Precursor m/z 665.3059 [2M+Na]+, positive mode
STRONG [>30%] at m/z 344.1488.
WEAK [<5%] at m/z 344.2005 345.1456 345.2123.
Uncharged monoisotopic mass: 321.1590. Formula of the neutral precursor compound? C18H19N5O. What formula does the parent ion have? C36H38N10NaO2+. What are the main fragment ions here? 344.1488 C18H19N5NaO+. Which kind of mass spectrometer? Bruker timsTOF Pro 2. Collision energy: 60 eV. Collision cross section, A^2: 236.3.
